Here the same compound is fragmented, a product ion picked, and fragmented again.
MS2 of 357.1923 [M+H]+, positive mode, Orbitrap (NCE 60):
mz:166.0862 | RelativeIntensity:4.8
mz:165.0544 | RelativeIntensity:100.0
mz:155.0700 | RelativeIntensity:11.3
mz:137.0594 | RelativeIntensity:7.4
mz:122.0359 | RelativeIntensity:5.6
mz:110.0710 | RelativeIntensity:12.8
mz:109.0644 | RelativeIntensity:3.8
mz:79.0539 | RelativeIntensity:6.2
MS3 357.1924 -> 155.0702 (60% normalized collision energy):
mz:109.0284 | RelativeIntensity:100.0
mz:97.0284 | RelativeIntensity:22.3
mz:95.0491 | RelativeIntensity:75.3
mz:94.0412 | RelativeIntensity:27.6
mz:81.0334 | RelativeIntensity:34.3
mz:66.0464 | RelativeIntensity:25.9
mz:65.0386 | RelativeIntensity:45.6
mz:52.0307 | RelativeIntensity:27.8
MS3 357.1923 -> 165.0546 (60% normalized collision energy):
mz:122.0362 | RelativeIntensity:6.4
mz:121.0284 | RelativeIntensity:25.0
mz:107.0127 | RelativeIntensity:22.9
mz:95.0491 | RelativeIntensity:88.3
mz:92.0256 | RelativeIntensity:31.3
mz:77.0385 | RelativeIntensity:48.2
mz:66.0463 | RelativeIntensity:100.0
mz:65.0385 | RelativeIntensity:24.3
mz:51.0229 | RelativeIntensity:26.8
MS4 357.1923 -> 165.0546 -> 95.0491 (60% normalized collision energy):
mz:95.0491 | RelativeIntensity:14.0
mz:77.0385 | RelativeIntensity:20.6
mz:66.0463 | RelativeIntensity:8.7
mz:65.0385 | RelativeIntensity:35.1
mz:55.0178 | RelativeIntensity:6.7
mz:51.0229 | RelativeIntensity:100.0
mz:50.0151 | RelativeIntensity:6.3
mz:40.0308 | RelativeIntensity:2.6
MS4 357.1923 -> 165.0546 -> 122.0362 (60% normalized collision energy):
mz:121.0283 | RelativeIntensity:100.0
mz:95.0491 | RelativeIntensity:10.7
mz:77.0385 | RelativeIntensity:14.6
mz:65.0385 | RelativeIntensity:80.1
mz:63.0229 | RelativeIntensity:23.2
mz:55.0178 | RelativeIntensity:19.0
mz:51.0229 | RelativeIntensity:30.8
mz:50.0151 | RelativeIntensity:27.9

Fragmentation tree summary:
C19H25N4O3+ -(C10H16N4)-> C9H9O3+ -(C3H2O2)-> C6H7O+
C19H25N4O3+ -(C10H16N4)-> C9H9O3+ -(C2H3O)-> C7H6O2+
Formula: C19H24N4O3
Smiles: COc1ccc(C(=O)N2CCC(Nc3ccnc(C)n3)CC2)cc1OC
